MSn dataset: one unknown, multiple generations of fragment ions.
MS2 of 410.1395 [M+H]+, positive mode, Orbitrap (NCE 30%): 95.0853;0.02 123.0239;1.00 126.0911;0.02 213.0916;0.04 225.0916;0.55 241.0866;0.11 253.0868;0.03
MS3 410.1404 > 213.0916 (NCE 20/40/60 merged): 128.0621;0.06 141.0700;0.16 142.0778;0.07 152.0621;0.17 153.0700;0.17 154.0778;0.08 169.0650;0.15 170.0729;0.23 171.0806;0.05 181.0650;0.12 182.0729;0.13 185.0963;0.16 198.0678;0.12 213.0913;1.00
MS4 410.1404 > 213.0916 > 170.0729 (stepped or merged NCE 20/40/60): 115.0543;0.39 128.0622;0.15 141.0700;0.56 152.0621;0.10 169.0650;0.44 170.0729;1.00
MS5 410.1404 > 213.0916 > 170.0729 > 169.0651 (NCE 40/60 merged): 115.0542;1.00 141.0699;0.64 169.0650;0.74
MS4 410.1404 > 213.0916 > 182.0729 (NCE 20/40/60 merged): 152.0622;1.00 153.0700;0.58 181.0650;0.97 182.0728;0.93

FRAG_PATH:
C23H21FNO5+ -(C9H8FNO3)-> C14H13O2+ -(C2H3O)-> C12H10O+ -(H)-> C12H9O+
C23H21FNO5+ -(C9H8FNO3)-> C14H13O2+ -(CH3O)-> C13H10O+
{"formula": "C23H20FNO5", "class": "Naphthalenes", "smiles": "COc1ccc2cc(OCC3(C(=O)O)CN(C(=O)c4ccc(F)cc4)C3)ccc2c1"}
